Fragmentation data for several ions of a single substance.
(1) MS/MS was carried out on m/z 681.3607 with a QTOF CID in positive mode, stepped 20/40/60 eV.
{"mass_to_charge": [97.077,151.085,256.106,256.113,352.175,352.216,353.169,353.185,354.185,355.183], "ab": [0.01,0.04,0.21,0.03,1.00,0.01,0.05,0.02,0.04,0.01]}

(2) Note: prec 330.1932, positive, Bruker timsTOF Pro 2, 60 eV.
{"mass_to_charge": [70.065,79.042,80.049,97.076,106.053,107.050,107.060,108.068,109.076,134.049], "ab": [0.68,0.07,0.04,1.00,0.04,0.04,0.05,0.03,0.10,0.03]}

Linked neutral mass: 329.1857 from 681.3607 as [2M+Na]+; 329.1859 from 330.1932 as [M+H]+
Formula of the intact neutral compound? C17H23N5O2
Product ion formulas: from the [2M+Na]+ precursor, 352.175 C17H23N5NaO2+, 256.106 C12H15N3NaO2+, 151.085 C8H11N2O+
Structural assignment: c1(C2CC2)nc(C2CCCN2C(=O)CCn2nc(C)cc2C)no1
